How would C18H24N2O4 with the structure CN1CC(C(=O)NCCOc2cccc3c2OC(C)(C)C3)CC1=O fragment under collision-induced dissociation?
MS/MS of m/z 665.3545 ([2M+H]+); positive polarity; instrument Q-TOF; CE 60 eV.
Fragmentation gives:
98.061|3%; 126.056|100%; 169.098|42%; 208.134|3%; 290.140|11%; 333.183|11%
Ion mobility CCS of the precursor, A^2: 250.6
